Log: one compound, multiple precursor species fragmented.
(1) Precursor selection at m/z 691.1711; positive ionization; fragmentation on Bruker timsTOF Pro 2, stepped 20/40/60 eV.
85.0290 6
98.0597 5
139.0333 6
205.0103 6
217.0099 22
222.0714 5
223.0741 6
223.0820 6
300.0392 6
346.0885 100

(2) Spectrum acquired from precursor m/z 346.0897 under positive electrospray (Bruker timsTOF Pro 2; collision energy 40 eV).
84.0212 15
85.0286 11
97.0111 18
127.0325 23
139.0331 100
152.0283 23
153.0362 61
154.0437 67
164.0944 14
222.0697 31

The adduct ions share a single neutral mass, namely 345.0819 from 691.1711 as [2M+H]+, 345.0824 from 346.0897 as [M+H]+.
Formula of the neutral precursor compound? C13H19N3O4S2. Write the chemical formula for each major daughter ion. from the [M+H]+ precursor, 222.0697 C10H12N3OS+, 154.0437 C6H8N3S+, 152.0283 C6H6N3S+, 139.0331 C6H7N2S+, 127.0325 C5H7N2S+. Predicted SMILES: CCOC1CC1C(=O)N1CCc2nc(NS(C)(=O)=O)sc2C1.
